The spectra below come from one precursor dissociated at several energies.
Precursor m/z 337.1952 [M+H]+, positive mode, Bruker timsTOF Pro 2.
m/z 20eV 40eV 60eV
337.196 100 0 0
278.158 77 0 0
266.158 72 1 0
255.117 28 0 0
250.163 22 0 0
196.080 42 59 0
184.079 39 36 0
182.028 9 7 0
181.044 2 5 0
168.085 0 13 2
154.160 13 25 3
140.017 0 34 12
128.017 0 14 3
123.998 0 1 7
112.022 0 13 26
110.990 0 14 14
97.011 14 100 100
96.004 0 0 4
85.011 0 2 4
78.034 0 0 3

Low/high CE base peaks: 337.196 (C18H29N2O2S+) / 97.011 (C5H5S+).
Q: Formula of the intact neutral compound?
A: C18H28N2O2S
Q: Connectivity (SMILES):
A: C(C)(=O)NCc1ccc(C(=O)N(CC(C)C)C2CCCCC2)s1
